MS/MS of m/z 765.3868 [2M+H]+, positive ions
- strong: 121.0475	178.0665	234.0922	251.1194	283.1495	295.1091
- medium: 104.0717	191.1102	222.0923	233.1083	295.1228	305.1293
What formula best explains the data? C19H27FN2O5
Formula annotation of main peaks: 305.1293 C16H18FN2O3+, 295.1091 C14H16FN2O4+, 251.1194 C13H16FN2O2+, 234.0922 C13H13FNO2+, 233.1083 C13H14FN2O+, 222.0923 C12H13FNO2+, 178.0665 C10H9FNO+, 104.0717 C4H10NO2+
Which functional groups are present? amide, alcohol, methoxy, carbamate, benzene ring, aryl fluoride
Enter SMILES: COC(C)(C(=O)NCC1(O)CN(C(=O)OC(C)(C)C)C1)c1ccccc1F
Instrument: Bruker timsTOF Pro 2
Which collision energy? 60 eV
CCS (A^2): 258.4
